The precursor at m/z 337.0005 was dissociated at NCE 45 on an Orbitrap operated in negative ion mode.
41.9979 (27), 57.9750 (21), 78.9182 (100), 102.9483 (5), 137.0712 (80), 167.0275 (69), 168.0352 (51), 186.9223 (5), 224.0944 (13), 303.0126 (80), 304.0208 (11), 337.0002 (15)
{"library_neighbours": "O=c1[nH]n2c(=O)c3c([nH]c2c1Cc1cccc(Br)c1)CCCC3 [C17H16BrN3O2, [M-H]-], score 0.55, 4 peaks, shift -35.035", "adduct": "[M-H]-", "formula": "C14H15BrN2OS", "precursor_ion": "C14H14BrN2OS-", "smiles": "CCc1c(C)[nH]c(SCc2ccc(Br)cc2)nc1=O"}
